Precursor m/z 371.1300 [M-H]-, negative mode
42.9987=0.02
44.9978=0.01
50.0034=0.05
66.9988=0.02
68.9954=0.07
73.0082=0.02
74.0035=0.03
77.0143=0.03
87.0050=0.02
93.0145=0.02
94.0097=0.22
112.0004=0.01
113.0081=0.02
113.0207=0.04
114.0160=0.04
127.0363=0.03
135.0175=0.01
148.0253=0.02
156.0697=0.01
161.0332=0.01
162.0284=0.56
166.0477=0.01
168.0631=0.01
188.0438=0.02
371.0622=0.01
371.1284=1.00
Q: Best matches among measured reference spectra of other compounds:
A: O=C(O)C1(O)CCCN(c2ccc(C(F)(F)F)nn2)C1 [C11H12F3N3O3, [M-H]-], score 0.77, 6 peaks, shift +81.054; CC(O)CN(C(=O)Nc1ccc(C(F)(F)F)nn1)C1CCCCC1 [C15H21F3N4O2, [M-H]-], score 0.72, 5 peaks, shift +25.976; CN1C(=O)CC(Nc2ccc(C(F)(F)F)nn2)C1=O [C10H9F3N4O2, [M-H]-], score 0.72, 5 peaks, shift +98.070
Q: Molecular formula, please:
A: C17H17F5N4
Q: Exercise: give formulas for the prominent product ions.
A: 162.0284 C5H3F3N3-, 114.0160 C5H2F2N-, 113.0207 C6H3F2-, 68.9954 CF3-
Q: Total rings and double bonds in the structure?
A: 9
Q: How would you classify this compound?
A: Benzylpiperidines
Q: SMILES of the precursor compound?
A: Fc1ccc(CN2CCC(Nc3ccc(C(F)(F)F)nn3)CC2)cc1F
Q: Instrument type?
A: Orbitrap ID-X, MSn scans merged into one pseudo-MS2
Q: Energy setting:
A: stepped or merged NCE 20/40/45/60
